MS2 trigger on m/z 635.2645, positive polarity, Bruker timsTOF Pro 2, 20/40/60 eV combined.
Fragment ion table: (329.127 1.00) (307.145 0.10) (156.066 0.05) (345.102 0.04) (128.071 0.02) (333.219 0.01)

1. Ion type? [2M+Na]+
2. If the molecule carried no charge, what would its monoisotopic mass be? 306.1380
3. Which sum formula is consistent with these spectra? C16H19FN2O3
4. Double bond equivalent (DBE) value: 8
5. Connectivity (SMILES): CC(=O)N1CCOCC1C(=O)Nc1ccc(C2CC2)c(F)c1
6. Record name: 4-acetyl-N-(4-cyclopropyl-3-fluorophenyl)morpholine-3-carboxamide
